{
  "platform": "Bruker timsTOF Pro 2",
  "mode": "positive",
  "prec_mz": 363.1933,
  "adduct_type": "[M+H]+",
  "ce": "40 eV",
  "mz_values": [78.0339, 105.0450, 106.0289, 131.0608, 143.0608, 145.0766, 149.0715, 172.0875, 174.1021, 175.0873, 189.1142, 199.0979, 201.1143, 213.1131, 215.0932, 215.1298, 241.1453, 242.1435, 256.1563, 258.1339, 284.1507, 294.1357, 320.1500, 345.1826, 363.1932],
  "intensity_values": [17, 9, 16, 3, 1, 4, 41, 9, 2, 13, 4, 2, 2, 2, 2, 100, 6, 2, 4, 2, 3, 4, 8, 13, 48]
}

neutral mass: 362.1855
neutral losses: H2O (water) to 345.1826
formula: C20H22N6O
smiles: c1cccc2nc(N3CCN(C(=O)c4ccccn4)CC3)nc(N(C)C)c12
name: N,N-dimethyl-2-[4-(pyridine-2-carbonyl)piperazin-1-yl]quinazolin-4-amine
